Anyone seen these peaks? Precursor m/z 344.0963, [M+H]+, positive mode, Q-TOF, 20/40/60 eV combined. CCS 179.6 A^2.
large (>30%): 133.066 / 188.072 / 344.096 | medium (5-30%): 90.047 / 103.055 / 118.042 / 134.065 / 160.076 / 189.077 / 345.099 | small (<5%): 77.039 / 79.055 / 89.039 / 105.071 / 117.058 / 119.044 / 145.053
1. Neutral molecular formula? C18H17NO4S
2. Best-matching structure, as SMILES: COc1ccc(-c2nc(CS(=O)(=O)c3ccc(C)cc3)co2)cc1
